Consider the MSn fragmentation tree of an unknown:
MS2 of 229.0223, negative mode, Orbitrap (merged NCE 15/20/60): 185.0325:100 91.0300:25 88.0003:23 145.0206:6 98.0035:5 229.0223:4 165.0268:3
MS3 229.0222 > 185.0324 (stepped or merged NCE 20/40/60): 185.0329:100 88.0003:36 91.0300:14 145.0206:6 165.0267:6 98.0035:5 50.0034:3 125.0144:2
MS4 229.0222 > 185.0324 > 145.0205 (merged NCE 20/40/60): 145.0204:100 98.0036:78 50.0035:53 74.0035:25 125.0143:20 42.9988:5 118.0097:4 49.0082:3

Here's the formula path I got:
C9H4F3N2O2- -(CO2)-> C8H4F3N2- -(F2H2)-> C8H2FN2-
Adduct	[M-H]-
Formula	C9H5F3N2O2
Smiles	O=C(O)c1c(C(F)(F)F)nc2ccccn12
